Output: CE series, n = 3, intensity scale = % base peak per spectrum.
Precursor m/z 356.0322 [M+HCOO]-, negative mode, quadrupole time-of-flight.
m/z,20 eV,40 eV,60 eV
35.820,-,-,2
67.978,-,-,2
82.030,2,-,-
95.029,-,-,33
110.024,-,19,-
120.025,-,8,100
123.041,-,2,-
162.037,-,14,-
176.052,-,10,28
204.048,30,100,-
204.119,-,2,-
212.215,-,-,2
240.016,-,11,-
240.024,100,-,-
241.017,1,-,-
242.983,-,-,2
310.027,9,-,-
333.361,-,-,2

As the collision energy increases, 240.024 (C11H8ClFNO2-) gives way to 120.025 (C7H3FN-) as the dominant ion.
Question: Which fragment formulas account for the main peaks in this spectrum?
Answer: 240.024 C11H8ClFNO2-, 176.052 C10H7FNO-, 162.037 C9H5FNO-, 120.025 C7H3FN-, 110.024 C5H4NO2-, 95.029 C6H4F-
Question: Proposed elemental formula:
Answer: C12H10ClF4NO2
Question: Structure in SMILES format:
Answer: O=C(c1ccc(F)cc1Cl)N1CCC(O)(C(F)(F)F)C1
